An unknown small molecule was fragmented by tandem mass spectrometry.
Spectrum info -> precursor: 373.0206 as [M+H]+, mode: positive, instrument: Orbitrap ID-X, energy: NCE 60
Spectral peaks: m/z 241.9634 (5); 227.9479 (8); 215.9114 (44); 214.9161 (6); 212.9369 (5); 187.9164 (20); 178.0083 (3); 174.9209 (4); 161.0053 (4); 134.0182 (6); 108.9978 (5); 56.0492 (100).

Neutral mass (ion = [M+H]+): 373.0206 - 1.0073 = 372.0133 Da.
Elemental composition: C14H17BrN2O3S, -2.7 ppm, RDBE 7.
Formulas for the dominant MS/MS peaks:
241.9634 C9H9BrNS+, loss of C5H9NO3
227.9479 C8H7BrNS+, loss of C6H11NO3
215.9114 C6H3BrNOS+, loss of C8H15NO2
187.9164 C5H3BrNS+, loss of C9H15NO3
108.9978 C5H3NS+, loss of C9H15BrNO3
Fragment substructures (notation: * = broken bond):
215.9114 *C(=O)NC(*)c1ccc(Br)s1
187.9164 *NC(*)c1ccc(Br)s1
Correct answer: CC1=C(C(=O)OC(C)C)C(c2ccc(Br)s2)NC(=O)N1C with formula C14H17BrN2O3S
